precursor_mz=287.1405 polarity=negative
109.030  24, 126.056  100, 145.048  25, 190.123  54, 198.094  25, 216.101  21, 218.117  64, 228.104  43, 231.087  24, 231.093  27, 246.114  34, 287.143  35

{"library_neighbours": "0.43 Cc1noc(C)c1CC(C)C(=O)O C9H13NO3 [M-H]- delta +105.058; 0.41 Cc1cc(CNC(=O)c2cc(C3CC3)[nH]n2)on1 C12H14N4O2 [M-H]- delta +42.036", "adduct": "[M-H]-", "candidate_formulas": "C16H20N2O3 (+1.3 ppm), C14H22F2N2S (+2.1 ppm), C14H25O4P (-4.4 ppm), C10H22F2N2O5 (-6.6 ppm), C14H19F3N2O (+9.8 ppm); 20 CHNOPSFCl formulas within 10 ppm", "formula": "C16H20N2O3", "fragments": "228.104 C14H14NO2-", "smiles": "Cc1noc(C)c1C(C)C(=O)NCc1ccccc1CO", "instrument": "Bruker timsTOF Pro 2", "collision_energy": "20 eV", "ccs": "168.8"}
